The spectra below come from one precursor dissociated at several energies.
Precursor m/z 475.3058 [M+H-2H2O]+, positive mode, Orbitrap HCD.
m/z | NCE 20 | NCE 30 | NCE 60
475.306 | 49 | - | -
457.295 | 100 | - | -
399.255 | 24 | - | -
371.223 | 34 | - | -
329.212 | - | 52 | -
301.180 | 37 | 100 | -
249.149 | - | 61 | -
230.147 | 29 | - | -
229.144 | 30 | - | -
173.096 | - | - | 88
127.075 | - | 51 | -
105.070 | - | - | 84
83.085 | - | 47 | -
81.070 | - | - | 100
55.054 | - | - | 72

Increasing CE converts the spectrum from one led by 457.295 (C28H41O5+) to one led by 81.070 (C6H9+).
Formula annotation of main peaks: 457.295 C28H41O5+, 399.255 C25H35O4+, 371.223 C23H31O4+, 329.212 C21H29O3+, 301.180 C19H25O3+, 249.149 C15H21O3+, 229.144 C12H21O4+, 173.096 C12H13O+. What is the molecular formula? C28H46O8. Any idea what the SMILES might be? CC(CC(O)C(C)(O)C1CCC2(O)C3=CC(=O)C4CC(O)C(O)CC4(C)C3CCC12C)C(C)(O)CO. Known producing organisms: Chenopodium quinoa.
